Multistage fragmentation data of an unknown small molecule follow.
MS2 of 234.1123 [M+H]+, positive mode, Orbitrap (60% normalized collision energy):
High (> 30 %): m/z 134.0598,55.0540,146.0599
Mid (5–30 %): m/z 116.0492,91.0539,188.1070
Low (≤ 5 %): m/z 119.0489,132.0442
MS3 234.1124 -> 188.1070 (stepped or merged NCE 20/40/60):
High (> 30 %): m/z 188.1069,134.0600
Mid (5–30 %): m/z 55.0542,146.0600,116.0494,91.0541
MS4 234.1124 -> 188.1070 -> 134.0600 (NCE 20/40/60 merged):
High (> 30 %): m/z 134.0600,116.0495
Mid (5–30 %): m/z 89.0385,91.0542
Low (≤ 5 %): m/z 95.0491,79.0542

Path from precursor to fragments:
C13H16NO3+ -(CH2O2)-> C12H14NO+ -(C4H6)-> C8H8NO+
1. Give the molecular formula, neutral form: C13H15NO3
2. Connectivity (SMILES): c1ccc2c(c1)C(=O)N(C(C(=O)O)C(C)C)C2
3. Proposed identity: (2R)-3-methyl-2-(1-oxo-2,3-dihydro-1H-isoindol-2-yl)butanoic acid
